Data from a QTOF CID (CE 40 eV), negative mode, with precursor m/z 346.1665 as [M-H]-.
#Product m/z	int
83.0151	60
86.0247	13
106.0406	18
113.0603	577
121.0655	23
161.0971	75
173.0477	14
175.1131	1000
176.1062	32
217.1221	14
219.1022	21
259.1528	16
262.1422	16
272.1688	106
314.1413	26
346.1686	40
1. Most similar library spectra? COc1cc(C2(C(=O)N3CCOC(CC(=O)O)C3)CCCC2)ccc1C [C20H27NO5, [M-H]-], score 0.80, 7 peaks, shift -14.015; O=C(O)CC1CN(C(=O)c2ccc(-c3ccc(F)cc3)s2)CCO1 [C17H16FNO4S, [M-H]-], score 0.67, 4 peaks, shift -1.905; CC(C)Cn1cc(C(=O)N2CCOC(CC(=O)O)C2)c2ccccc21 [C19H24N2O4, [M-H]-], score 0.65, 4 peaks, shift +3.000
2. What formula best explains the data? C19H25NO5
3. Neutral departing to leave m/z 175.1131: C7H9NO4
4. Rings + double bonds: 8
5. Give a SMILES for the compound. C1COC(CC(=O)O)CN1C(=O)C1(c2cccc(OC)c2)CCCC1
